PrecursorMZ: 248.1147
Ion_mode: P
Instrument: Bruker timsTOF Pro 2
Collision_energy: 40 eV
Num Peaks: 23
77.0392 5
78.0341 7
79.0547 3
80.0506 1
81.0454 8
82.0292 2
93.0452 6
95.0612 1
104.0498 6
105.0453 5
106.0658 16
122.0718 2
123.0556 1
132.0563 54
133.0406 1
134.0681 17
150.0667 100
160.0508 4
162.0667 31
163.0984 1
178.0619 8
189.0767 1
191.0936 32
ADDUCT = [M+H]+
NEUTRAL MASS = 247.1069
CANDIDATE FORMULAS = C11H13N5O2 (+2.0 ppm), C11H21NOS2 (+3.9 ppm), C10H18ClN3O2 (-5.4 ppm); 10 CHNOPSFCl formulas within 10 ppm
FORMULA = C11H13N5O2
PRECURSOR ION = C11H14N5O2+
FRAGMENTS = 191.0936 C9H11N4O+, 162.0667 C8H8N3O+, 160.0508 C8H6N3O+, 132.0563 C7H6N3+
SMILES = N(C)(C(=O)NC)C(=O)c1cnc2[nH]nc(C)c2c1
